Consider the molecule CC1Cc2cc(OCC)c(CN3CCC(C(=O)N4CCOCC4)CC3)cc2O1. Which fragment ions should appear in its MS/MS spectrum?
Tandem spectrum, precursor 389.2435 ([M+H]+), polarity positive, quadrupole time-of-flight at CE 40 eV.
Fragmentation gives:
High: [191.1072 [C12H15O2+],147.0815 [C10H11O+]]
Mid: [163.1127 [C11H15O+],163.0763 [C10H11O2+],149.0607 [C9H9O2+],121.0656 [C8H9O+],145.1023 [C11H13+],149.0965 [C10H13O+],91.0557 [C7H7+]]
Low: [135.0815 [C9H11O+],119.0501 [C8H7O+],119.0865 [C9H11+],173.0971 [C12H13O+],135.1179 [C10H15+]]
